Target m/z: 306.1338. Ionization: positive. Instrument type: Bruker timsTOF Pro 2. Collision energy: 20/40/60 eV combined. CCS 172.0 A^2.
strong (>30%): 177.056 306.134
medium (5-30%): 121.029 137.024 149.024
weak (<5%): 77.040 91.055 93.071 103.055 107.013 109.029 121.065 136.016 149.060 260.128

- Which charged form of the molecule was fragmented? [M+H]+
- Neutral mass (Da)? 305.1263
- Possible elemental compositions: C12H15F4N5 (+0.5 ppm), C16H19NO5 (+0.7 ppm), C14H16FN5O2 (-7.5 ppm), C15H20N3O2P (-9.1 ppm); 30 CHNOPSFCl formulas within 10 ppm
- Suggest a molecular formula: C16H19NO5
- Peak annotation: 177.056 C10H9O3+, 149.024 C8H5O3+, 137.024 C7H5O3+, 121.029 C7H5O2+, 107.013 C6H3O2+
- How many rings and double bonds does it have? 8
- Canonical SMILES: O=C(O)C1(C)CCN(C(=O)c2ccc3c(c2)OCCCO3)C1
